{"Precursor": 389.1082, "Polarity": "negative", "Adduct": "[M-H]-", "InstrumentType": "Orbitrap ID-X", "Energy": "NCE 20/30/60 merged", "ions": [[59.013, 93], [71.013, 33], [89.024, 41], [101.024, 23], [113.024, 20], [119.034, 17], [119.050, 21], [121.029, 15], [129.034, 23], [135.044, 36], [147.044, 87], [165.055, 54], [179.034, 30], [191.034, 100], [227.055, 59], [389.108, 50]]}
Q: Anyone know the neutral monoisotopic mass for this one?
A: 390.1162
Q: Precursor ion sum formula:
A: C16H21O11-
Q: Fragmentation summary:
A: 227.055 C10H11O6-; 191.034 C10H7O4-; 165.055 C9H9O3-; 147.044 C9H7O2-; 59.013 C2H3O2-
Q: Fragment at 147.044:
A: C9H7O2-
Q: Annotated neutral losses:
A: C6H10O5 (an anhydrohexose) to 227.055
Q: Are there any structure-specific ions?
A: 59.013 = acetate or sugar cross-ring ion
Q: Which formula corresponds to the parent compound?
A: C16H22O11
Q: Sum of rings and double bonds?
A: 6
Q: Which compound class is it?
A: Prenol lipids
Q: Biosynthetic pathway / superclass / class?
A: Terpenoids; Monoterpenoids; Iridoids monoterpenoids
Q: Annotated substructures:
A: carboxylic acid; alcohol; glycoside
Q: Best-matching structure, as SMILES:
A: O=C(O)C1=COC(OC2OC(CO)C(O)C(O)C2O)C2C1C=CC2(O)CO
Q: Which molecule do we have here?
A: Monotropein
Q: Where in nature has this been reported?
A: Pyrola elliptica, Galium mollugo, Pyrola japonica, Gynochthodes officinalis, among others
